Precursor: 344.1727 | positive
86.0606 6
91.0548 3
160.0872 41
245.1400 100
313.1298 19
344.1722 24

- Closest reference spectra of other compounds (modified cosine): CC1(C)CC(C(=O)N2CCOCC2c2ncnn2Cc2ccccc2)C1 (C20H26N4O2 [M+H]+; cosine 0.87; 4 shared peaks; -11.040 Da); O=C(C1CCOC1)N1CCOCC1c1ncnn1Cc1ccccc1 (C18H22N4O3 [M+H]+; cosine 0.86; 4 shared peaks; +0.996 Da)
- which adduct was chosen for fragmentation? [M+H]+
- Candidate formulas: C15H26N3O4P (-2.0 ppm), C17H21N5O3 (+2.9 ppm), C13H26FNO8 (+3.4 ppm), C17H24ClF2N3 (+8.0 ppm), C10H26N5O6P (+9.8 ppm); 42 CHNOPSFCl formulas within 10 ppm
- Determine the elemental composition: C17H21N5O3
- What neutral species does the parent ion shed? CH5N (methylamine) to 313.1298
- Notable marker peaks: 91.0548 = benzyl/tropylium
- Which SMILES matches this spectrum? CNC(=O)CC(=O)N1CCOCC1c1ncnn1Cc1ccccc1
- MS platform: Bruker timsTOF Pro 2
- Energy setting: 20 eV
